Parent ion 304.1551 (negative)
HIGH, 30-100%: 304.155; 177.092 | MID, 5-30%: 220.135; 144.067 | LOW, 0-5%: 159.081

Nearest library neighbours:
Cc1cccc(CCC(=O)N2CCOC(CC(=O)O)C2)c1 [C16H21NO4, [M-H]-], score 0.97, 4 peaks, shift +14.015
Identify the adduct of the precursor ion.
[M-H]-
Which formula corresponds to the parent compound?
C17H23NO4
Moieties:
carboxylic acid, amide, benzene ring, morpholine
Suggested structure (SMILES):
Cc1ccccc1C(C)CC(=O)N1CCOC(CC(=O)O)C1
Identify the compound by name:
2-{4-[3-(2-methylphenyl)butanoyl]morpholin-2-yl}acetic acid
Instrument:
Bruker timsTOF Pro 2
CE:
20 eV
Collision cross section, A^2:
184.7
